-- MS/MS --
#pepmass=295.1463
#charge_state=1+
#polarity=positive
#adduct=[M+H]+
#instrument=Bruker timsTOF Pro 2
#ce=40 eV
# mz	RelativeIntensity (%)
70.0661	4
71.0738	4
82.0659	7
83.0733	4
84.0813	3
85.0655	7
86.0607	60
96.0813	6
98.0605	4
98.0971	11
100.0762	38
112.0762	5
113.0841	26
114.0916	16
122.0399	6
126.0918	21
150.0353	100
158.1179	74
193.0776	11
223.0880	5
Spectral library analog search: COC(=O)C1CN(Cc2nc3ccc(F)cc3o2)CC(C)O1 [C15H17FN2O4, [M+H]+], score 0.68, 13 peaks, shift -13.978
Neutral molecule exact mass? 294.1380
Molecular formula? C15H19FN2O3
Degree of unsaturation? 7
Which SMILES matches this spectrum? c1cc2oc(CN3CCOC(C)(COC)C3)nc2cc1F
